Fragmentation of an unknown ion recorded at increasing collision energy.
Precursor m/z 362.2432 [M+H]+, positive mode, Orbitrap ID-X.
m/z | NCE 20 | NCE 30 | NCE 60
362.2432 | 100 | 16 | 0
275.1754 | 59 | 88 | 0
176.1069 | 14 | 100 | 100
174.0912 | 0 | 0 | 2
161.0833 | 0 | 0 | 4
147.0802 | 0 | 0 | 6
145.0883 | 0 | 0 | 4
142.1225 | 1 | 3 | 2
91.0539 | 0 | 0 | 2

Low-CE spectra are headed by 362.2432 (C20H32N3O3+); high-CE spectra are headed by 176.1069 (C11H14NO+).
Question: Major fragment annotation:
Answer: 275.1754 C16H23N2O2+, 176.1069 C11H14NO+
Question: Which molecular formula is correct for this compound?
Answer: C20H31N3O3
Question: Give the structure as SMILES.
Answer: C(NC(=O)CN1CCc2c(cccc2OC)C1)C(C)(C)N1CCOCC1
